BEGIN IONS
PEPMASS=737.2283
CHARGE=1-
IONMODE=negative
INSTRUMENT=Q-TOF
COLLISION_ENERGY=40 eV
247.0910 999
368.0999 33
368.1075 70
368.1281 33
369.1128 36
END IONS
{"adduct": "[2M-H]-", "formula": "C16H23N3O3S2", "groups": "sulfonamide, thioether, benzene ring, pyrimidine", "smiles": "c1cccc2c(=O)n(CCC(C)C)c(SCCCS(N)(=O)=O)nc12"}
